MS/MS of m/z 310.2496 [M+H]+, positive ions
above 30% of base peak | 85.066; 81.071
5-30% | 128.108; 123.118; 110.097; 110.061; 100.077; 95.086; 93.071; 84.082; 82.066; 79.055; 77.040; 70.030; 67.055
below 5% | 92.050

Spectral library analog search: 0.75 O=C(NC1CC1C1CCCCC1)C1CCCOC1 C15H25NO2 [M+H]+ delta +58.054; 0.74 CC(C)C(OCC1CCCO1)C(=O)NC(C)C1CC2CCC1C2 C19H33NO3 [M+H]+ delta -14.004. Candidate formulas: C14H32FN3O3 (-1.4 ppm), C17H31N3O2 (+2.3 ppm), C12H32ClN7 (+5.0 ppm), C12H29F2N7 (-9.5 ppm); 6 CHNOPSFCl formulas within 10 ppm. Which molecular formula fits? C17H31N3O2. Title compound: N-(2,2,6,6-tetramethylpiperidin-4-yl)-5-oxa-8-azaspiro[3.5]nonane-8-carboxamide. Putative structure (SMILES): CC1(C)CC(NC(=O)N2CCOC3(CCC3)C2)CC(C)(C)N1. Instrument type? Bruker timsTOF Pro 2. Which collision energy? 60 eV. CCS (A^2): 177.8.
